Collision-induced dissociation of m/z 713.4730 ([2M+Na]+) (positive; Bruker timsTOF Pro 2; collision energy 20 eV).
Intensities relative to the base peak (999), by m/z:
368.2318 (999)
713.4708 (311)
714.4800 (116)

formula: C20H31N3O2
fragments: 368.2318 C20H31N3NaO2+
